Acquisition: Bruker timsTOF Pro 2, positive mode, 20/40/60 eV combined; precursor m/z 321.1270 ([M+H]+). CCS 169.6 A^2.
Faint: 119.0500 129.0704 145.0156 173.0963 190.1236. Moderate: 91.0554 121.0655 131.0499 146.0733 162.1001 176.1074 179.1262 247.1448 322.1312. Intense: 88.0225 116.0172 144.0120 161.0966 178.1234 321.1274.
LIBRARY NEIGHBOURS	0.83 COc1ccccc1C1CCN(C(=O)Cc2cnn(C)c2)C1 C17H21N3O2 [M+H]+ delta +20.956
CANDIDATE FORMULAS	C16H20N2O3S (+0.8 ppm), C9H14F6N6 (+4.1 ppm), C8H19ClF2N6O3 (+6.9 ppm), C16H20F4S (-7.7 ppm); 55 CHNOPSFCl formulas within 10 ppm
FORMULA	C16H20N2O3S
DIAGNOSTIC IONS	91.0554 = benzyl/tropylium
GROUPS	amide, lactam, methoxy, thioether, benzene ring, pyrrolidine
SMILES	COc1cccc(C2CCCN2C(=O)CN2CSCC2=O)c1
